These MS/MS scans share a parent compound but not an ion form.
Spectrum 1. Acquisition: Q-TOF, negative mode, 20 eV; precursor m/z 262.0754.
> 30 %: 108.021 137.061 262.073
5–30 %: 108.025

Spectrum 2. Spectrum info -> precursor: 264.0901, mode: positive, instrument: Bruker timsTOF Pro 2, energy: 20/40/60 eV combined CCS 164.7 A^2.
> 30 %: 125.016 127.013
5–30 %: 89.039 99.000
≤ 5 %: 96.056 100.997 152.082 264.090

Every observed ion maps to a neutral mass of 263.0827 from 262.0754 as [M-H]-, 263.0828 from 264.0901 as [M+H]+.
1. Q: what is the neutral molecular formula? C13H14ClN3O
2. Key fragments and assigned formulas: from the [M-H]- precursor, 108.021 C4H2N3O-
3. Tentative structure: CCC(=O)Nc1cnn(Cc2ccc(Cl)cc2)c1
